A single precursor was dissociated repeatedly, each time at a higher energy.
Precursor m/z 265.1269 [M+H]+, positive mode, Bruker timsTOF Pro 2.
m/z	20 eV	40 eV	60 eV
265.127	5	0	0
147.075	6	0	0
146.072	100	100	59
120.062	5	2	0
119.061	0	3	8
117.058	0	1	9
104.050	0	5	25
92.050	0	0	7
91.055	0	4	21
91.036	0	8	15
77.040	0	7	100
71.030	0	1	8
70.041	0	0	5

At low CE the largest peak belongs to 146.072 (C8H8N3+); by high CE, 77.040 (C6H5+) is largest.
fragments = 146.072 C8H8N3+; 91.036 C4H5F2+; 77.040 C6H5+
formula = C13H14F2N4
smiles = c1(-n2cnnc2CNCC2CC2(F)F)ccccc1
